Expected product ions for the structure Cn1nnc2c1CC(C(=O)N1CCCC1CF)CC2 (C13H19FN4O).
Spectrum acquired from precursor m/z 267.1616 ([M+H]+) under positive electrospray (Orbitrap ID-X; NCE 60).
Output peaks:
59.0289	8	C3H4F+
67.0539	35	C5H7+
79.0539	9
84.0804	7	C5H10N+
93.0569	66
106.0647	14	C7H8N+
108.0804	100	C7H10N+
136.0866	76	C7H10N3+
